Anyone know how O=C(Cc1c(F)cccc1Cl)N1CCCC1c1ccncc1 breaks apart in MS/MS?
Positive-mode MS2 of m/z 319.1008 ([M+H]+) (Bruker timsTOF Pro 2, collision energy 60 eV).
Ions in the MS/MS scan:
peak_mz = [70.066, 79.043, 80.050, 93.058, 94.066, 106.066, 107.029, 108.038, 116.990, 119.061, 120.081, 121.076, 143.006, 147.092]
i = [11, 25, 50, 8, 5, 13, 8, 5, 3, 5, 3, 8, 100, 5]
